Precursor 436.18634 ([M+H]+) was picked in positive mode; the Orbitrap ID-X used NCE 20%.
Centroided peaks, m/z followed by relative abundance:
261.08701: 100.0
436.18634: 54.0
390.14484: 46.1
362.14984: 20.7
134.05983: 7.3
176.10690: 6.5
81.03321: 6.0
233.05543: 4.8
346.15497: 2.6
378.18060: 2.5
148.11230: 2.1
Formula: C24H25N3O5
Smiles: CCOC(=O)c1nn(-c2ccccc2)c(=O)cc1OCC(=O)Nc1ccc(C(C)C)cc1
